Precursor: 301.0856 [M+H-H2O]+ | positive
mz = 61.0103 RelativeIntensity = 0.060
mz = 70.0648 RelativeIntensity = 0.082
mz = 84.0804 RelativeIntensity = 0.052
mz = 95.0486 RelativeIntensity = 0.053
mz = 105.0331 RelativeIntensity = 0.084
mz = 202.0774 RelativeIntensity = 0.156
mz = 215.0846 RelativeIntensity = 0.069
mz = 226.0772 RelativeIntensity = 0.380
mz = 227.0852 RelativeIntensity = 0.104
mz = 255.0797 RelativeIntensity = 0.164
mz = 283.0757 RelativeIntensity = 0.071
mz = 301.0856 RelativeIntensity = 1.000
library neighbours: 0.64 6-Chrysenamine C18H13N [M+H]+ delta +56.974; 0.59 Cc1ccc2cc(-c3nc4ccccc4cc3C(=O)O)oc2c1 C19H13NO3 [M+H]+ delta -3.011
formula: C20H14O4
precursor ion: C20H13O3+
fragments: 283.0757 C20H11O2+, 255.0797 C19H11O+, 227.0852 C18H11+, 226.0772 C18H10+, 105.0331 C7H5O+
class: Benzenoids > Benzene and substituted derivatives > Benzophenones
groups: carboxylic acid, ketone, phenol, benzene ring
smiles: c1(C(=O)c2ccc(O)c(-c3ccccc3)c2)ccccc1C(=O)O
name: Fendizoic acid
instrument: Orbitrap ID-X
collision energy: stepped or merged NCE 20/60
